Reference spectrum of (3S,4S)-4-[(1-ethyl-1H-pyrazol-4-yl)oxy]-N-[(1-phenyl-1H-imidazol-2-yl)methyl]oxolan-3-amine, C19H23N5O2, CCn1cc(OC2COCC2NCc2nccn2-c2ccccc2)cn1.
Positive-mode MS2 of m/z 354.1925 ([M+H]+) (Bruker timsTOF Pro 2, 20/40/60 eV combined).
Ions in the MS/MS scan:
m/z 103.055 / 5 | 116.050 / 2 | 130.066 / 12 | 145.077 / 8 | 156.069 / 12 | 157.077 / 100 | 354.193 / 24
